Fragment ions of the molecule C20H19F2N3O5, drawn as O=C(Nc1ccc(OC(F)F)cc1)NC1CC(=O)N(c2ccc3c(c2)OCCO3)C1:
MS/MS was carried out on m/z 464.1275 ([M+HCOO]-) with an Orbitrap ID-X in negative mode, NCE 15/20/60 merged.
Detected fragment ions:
above 30% of base peak: 41.998	158.042	201.048	418.122 | 5-30%: 107.037 | below 5%: 118.029	216.065
